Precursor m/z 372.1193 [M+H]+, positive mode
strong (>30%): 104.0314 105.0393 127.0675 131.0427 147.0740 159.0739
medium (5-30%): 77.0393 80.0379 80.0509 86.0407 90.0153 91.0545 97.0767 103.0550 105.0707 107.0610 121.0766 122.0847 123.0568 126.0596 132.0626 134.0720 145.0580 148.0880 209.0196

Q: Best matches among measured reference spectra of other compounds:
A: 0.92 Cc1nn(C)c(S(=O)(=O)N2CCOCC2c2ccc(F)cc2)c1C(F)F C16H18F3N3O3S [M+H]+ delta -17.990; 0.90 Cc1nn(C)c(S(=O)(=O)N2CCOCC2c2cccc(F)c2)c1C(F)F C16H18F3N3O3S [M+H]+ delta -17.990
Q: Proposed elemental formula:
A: C16H19F2N3O3S
Q: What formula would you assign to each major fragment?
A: 147.0740 C6H9F2N2+; 145.0580 C6H7F2N2+; 131.0427 C5H5F2N2+; 97.0767 C5H9N2+; 91.0545 C7H7+
Q: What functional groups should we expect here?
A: sulfonamide; benzene ring; morpholine; pyrazole
Q: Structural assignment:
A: Cc1nn(C)c(S(=O)(=O)N2CCOCC2c2ccccc2)c1C(F)F
Q: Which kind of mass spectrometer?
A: Bruker timsTOF Pro 2
Q: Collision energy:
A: 60 eV
Q: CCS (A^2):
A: 172.1
